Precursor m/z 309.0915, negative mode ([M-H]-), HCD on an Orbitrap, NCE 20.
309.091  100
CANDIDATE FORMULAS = C14H18N2O4S (+0.2 ppm), C8H19N6O3PS (+3.5 ppm), C11H16F2N2O6 (+3.7 ppm); 27 CHNOPSFCl formulas within 5 ppm
FORMULA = C14H18N2O4S
